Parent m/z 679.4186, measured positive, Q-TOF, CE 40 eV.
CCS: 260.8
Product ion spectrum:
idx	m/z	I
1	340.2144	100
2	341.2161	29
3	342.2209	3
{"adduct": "[2M+H]+", "formula": "C19H25N5O", "precursor_ion": "C38H51N10O2+", "fragments": "340.2144 C19H26N5O+", "smiles": "Cc1c(C(=O)N2CCCC2c2cccnc2)nnn1CC1CCCC1"}
